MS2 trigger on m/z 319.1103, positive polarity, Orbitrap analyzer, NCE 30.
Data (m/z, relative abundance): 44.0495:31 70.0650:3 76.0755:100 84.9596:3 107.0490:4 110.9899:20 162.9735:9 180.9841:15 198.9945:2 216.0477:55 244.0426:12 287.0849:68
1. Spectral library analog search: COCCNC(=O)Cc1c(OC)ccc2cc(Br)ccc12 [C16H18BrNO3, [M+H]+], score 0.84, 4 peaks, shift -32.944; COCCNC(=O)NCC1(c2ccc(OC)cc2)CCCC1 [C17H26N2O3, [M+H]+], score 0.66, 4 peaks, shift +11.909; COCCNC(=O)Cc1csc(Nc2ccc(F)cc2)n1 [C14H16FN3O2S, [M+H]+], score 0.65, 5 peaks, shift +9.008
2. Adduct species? [M+H]+
3. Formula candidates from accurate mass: C11H18F4N2O2S (+1.6 ppm), C16H18N2O3S (-2.5 ppm), C16H15F5O (-4.0 ppm), C11H21F2O6P (-4.3 ppm); 34 CHNOPSFCl formulas within 5 ppm
4. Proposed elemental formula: C16H18N2O3S
5. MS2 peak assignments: 287.0849 C15H15N2O2S+, 216.0477 C12H10NOS+, 76.0755 C3H10NO+
6. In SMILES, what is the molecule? COCCNC(=O)Cc1ccc(NC(=O)c2ccsc2)cc1
